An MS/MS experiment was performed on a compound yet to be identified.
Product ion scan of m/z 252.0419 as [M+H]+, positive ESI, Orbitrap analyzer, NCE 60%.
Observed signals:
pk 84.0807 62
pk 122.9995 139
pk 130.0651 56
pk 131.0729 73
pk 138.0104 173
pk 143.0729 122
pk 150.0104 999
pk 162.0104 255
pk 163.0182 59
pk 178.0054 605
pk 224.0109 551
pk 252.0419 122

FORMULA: C12H10ClNO3
GROUPS: carboxylic acid, benzene ring, pyridine, aryl chloride
SMILES: CCn1cc(C(=O)O)c(=O)c2cc(Cl)ccc21
NAME: 6-chloro-1-ethyl-4-oxo-1,4-dihydroquinoline-3-carboxylic acid
